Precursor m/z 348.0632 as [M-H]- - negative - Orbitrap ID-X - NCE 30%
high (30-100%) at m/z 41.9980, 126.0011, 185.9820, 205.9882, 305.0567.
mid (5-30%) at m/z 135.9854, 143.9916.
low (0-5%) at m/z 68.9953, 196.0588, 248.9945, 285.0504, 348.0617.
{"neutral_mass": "349.0708", "precursor_ion": "C13H13F3N3O3S-", "fragments": "305.0567 C12H12F3N2O2S-, 285.0504 C12H11F2N2O2S-, 41.9980 CNO-", "neutral_losses": "CHNO (isocyanic acid) to 305.0567", "diagnostic_ions": "41.9980 = cyanate", "formula": "C13H14F3N3O3S", "rdbe": "7", "groups": "amide, imide, urea, thiophene, trifluoromethyl", "smiles": "CC(C)CN1C(=O)NC(NC(=O)c2cccs2)(C(F)(F)F)C1=O"}
